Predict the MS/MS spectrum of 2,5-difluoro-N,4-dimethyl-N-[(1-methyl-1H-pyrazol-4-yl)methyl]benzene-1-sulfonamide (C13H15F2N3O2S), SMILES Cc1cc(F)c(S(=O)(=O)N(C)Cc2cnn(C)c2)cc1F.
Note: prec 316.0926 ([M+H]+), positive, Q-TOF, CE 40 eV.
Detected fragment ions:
<data>
<Peak mz="83.061" relInt="4" ion="C4H7N2+"/>
<Peak mz="95.061" relInt="48" ion="C5H7N2+"/>
<Peak mz="110.072" relInt="12" ion="C5H8N3+"/>
<Peak mz="124.087" relInt="100" ion="C6H10N3+"/>
<Peak mz="127.036" relInt="39" ion="C7H5F2+"/>
<Peak mz="143.031" relInt="24"/>
<Peak mz="155.042" relInt="11"/>
<Peak mz="190.998" relInt="41" ion="C7H5F2O2S+"/>
</data>
